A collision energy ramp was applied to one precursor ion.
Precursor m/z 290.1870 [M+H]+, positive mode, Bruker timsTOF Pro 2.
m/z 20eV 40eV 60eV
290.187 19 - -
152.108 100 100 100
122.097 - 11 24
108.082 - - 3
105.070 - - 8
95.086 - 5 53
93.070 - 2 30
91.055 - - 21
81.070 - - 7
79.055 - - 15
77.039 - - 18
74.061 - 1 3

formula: C16H23N3O2
smiles: C1CCC(c2noc(CN3CC4C5CCC(O5)C4C3)n2)C1
